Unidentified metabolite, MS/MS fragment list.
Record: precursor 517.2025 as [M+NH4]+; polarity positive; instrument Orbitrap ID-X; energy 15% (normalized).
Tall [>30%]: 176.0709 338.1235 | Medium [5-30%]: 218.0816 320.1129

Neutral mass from [M+NH4]+: 517.2025 - 18.0338 = 499.1687 Da.
Candidates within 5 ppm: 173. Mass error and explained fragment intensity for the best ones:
C22H28F3N5OS2 -0.1 ppm, 100%
C23H28ClF2N3O5 +0.2 ppm, 100%
C22H29NO12 -0.6 ppm, 100%
Parsimony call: C22H29NO12 (-0.6 ppm, RDBE 9) beats C22H28F3N5OS2, which covers the fragments equally but needs more heteroatom kinds.
Assign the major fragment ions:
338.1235 C16H20NO7+, loss of C6H13NO5
320.1129 C16H18NO6+, loss of C6H15NO6
218.0816 C12H12NO3+, loss of C10H21NO9
176.0709 C10H10NO2+, loss of C12H23NO10
Candidate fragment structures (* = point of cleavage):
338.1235 *OC1C(O)C(O)C(CO)OC1n1cc(CC(=O)O)c2ccccc21
320.1129 *C1C(O)C(O)C(CO)OC1n1cc(CC(=O)O)c2ccccc21
176.0709 *n1cc(CC(=O)O)c2ccccc21
Formula C22H29NO12 - structure O=C(O)Cc1cn(C2OC(CO)C(O)C(O)C2OC2OC(CO)C(O)C(O)C2O)c2ccccc12.
Superclass/class: Nucleoside and nucleotide analogues / 1-pyranosylindoles
